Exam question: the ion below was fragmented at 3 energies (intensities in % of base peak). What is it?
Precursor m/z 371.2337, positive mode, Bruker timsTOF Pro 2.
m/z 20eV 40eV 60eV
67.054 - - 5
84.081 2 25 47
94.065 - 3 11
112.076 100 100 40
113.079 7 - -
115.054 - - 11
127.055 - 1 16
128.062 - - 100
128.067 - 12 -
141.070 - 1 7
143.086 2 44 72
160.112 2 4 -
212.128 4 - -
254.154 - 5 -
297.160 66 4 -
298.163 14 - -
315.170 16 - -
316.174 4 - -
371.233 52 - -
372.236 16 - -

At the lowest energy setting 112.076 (C6H10NO+) is the base peak; at the highest, 128.062 (C10H8+) is.
1. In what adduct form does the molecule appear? [M+H]+
2. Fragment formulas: 315.170 C18H23N2O3+; 297.160 C18H21N2O2+; 143.086 C11H11+; 128.062 C10H8+; 127.055 C10H7+; 115.054 C9H7+; 112.076 C6H10NO+; 94.065 C6H8N+
3. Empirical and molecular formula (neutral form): C22H30N2O3
4. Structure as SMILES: CC(C)COC(=O)N1CCC(C(=O)N2CC3CCC2c2ccccc23)CC1
